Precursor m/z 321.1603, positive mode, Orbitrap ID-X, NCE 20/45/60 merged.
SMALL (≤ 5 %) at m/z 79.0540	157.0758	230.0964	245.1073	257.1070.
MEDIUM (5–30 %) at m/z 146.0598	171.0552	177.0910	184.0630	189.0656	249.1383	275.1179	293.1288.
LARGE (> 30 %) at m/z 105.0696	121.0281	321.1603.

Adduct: [M+H]+
Formula: C20H20N2O2
Smiles: CC(C)COc1ccc(C(=O)Nc2cccc3ncccc23)cc1
